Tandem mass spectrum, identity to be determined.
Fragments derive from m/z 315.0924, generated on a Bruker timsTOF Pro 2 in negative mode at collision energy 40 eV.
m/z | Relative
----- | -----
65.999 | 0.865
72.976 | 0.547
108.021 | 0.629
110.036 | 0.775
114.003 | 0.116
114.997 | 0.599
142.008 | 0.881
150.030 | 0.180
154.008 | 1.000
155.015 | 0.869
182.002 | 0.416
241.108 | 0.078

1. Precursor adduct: [M-H]-
2. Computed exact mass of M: 316.0994
3. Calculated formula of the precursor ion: C15H15N4O2S-
4. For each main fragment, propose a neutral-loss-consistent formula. 182.002 C6H4N3O2S-; 154.008 C5H4N3OS-; 142.008 C4H4N3OS-; 114.003 C4H4NOS-; 110.036 C4H4N3O-; 108.021 C4H2N3O-; 72.976 C2HOS-
5. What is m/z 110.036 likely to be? C4H4N3O-
6. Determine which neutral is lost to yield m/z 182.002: C9H11N
7. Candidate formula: C15H16N4O2S
8. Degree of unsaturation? 10
9. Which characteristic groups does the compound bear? amide; aniline nitrogen; thioether; benzene ring; pyrimidine
10. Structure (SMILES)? Nc1cc(=O)[nH]c(SCC(=O)N2CCc3ccccc3C2)n1
